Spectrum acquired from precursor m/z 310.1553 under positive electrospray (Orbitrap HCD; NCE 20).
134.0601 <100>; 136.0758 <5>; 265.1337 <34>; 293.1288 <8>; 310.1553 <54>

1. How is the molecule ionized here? [M+H]+
2. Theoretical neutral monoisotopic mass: 309.1477
3. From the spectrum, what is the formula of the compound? C18H19N3O2
4. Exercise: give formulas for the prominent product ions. 293.1288 C18H17N2O2+; 265.1337 C17H17N2O+; 136.0758 C8H10NO+; 134.0601 C8H8NO+
5. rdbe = 11
6. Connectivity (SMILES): c1(C(=O)N2Cc3ccccc3CC2C(N)=O)ccc(C)nc1C
